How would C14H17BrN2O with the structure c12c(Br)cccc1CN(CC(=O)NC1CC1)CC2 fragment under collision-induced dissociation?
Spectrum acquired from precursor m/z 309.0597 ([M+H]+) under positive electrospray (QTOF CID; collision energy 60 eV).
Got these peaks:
91.054 | 37; 104.063 | 39; 115.054 | 352; 116.062 | 999; 118.078 | 181; 130.065 | 79; 143.074 | 32; 144.081 | 268; 182.981 | 64; 224.007 | 109
Ion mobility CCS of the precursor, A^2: 164.9
